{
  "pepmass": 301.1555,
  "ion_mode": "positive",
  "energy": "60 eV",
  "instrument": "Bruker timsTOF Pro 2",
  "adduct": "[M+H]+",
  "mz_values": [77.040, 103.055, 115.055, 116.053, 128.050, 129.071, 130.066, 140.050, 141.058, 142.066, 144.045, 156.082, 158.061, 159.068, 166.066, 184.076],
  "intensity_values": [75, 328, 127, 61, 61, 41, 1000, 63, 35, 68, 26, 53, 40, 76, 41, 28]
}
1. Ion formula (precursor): C17H21N2O3+
2. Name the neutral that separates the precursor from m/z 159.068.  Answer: C7H12NO2
3. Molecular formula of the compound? C17H20N2O3
4. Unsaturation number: 9
5. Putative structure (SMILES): [nH]1c(=O)c(C)c(C(=O)NC2CC(COC)C2)c2ccccc12
